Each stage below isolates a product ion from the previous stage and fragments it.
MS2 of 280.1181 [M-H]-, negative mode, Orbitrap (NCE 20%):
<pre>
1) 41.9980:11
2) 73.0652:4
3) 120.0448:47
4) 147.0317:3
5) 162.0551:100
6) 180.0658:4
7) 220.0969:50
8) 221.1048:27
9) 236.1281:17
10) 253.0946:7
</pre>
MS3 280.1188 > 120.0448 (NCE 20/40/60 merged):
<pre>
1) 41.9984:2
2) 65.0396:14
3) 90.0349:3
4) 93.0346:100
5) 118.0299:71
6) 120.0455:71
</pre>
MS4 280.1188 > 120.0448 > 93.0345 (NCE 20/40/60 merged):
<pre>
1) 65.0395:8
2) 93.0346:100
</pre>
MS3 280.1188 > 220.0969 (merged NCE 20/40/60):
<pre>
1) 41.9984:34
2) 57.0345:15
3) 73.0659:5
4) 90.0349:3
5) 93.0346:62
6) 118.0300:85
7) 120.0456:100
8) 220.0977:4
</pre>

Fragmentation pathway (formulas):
C14H18NO5- -(C7H12O4)-> C7H6NO- -(CHN)-> C6H5O-
C14H18NO5- -(C2H4O2)-> C12H14NO3-
{"formula": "C14H19NO5", "class": "Organic acids and derivatives / Carboxylic acids and derivatives", "smiles": "COc1ccccc1C(NC(=O)OC(C)(C)C)C(=O)O"}
